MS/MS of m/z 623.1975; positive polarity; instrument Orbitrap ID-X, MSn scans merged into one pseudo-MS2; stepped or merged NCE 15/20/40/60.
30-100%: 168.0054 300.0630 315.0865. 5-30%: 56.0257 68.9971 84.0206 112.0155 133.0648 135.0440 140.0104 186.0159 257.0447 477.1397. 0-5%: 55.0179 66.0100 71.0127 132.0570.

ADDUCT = [M+H]+
NEUTRAL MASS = 622.1898
CANDIDATE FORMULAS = C29H34O15 (+0.7 ppm), C28H41Cl2F5OS2 (+1.0 ppm), C34H37Cl2N2O3P (-2.7 ppm), C31H40ClO7PS (-3.0 ppm); 490 CHNOPSFCl formulas within 5 ppm
FORMULA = C29H34O15
FRAGMENTS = 315.0865 C17H15O6+; 300.0630 C16H12O6+; 168.0054 C7H4O5+
NP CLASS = Shikimates and Phenylpropanoids; Flavonoids; Flavones
GROUPS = phenol; alcohol; methoxy; glycoside; benzene ring
NAME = Pectolinarin
SMILES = COc1ccc(-c2cc(=O)c3c(O)c(OC)c(OC4OC(COC5OC(C)C(O)C(O)C5O)C(O)C(O)C4O)cc3o2)cc1
MAIN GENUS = Cirsium
